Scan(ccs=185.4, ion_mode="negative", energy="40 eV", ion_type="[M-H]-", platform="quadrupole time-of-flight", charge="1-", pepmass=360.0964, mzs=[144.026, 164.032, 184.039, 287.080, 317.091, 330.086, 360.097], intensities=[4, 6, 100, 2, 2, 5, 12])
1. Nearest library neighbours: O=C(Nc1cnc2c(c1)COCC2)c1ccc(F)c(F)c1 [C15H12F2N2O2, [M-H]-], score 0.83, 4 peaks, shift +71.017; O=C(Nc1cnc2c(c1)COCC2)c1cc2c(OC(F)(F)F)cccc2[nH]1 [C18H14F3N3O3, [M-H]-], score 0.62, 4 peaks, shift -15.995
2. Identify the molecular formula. C18H14F3N3O2
3. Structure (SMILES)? O=C(Nc1cnc2c(c1)COCC2)c1cc2ccc(C(F)(F)F)cc2[nH]1
